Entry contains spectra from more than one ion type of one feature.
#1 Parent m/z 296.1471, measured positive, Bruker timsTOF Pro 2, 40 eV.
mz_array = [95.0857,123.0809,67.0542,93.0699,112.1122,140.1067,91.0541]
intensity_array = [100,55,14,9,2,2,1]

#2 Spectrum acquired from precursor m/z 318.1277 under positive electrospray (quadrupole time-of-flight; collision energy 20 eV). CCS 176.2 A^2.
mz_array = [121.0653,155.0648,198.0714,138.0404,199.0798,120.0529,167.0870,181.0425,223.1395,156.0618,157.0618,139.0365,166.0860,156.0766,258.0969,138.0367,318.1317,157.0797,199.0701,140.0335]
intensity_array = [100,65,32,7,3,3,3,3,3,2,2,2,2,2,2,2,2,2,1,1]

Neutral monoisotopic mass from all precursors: 295.1398 from 296.1471 as [M+H]+; 295.1385 from 318.1277 as [M+Na]+.
1. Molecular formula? C13H20F3NO3
2. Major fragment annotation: from the [M+Na]+ precursor, 199.0798 C10H11F2NO+; 121.0653 C8H9O+; 120.0529 C6H9NaO+
3. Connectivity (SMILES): COC(=O)C1CCCCCC1NC(=O)CCC(F)(F)F
